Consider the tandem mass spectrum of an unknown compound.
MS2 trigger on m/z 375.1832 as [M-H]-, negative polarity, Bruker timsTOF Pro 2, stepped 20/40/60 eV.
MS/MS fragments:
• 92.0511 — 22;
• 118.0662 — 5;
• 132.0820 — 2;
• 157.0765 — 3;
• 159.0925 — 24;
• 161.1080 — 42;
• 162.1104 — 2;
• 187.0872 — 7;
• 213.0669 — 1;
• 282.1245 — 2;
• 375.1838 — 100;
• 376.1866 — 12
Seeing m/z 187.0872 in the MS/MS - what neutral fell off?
C11H12N2O
Best-fit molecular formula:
C22H24N4O2
Notes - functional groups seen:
aniline nitrogen, urea, benzene ring, pyrrolidine
Library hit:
N-[4-(4,5-dimethyl-1,3-oxazol-2-yl)phenyl]-3-(phenylamino)pyrrolidine-1-carboxamide
Putative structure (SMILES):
Cc1nc(-c2ccc(NC(=O)N3CCC(Nc4ccccc4)C3)cc2)oc1C
